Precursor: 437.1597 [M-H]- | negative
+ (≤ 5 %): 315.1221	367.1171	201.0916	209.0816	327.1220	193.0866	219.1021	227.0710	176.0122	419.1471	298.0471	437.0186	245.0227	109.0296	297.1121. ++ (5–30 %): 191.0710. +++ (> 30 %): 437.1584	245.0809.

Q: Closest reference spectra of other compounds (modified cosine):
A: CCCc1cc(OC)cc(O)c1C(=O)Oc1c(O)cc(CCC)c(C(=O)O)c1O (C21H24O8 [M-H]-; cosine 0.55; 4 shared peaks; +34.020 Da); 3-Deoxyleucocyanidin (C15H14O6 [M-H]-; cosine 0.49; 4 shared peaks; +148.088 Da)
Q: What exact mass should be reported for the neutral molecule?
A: 438.1679
Q: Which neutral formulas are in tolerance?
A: C17H29F2N4O3PS (+0.8 ppm), C20H35ClO4S2 (+1.0 ppm), C25H26O7 (-2.0 ppm), C17H27FN2O10 (+4.6 ppm); 109 CHNOPSFCl formulas within 5 ppm
Q: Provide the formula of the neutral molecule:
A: C25H26O7
Q: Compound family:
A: Flavonoids / Flavones
Q: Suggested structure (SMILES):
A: C=C(C)C(O)Cc1c(O)cc(O)c2c(=O)c(CC=C(C)C)c(-c3ccc(O)cc3O)oc12
Q: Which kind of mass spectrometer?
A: Orbitrap ID-X
Q: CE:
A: 20% (normalized)
